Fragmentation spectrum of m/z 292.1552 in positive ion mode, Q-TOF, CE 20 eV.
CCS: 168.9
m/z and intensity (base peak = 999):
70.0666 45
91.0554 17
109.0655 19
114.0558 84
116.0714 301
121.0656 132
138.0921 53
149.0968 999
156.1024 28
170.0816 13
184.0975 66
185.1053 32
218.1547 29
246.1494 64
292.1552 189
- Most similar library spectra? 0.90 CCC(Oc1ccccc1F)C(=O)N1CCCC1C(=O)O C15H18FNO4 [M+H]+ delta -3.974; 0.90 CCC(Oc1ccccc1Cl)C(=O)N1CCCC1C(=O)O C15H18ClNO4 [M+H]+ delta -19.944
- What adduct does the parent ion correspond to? [M+H]+
- Which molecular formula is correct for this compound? C16H21NO4
- What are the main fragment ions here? 149.0968 C10H13O+; 121.0656 C8H9O+; 116.0714 C5H10NO2+
- Indicative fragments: 70.0666 = pyrrolinium (proline/pyrrolidine immonium)
- Structure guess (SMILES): N1(C(=O)C(CC)Oc2cccc(C)c2)CCCC1C(=O)O
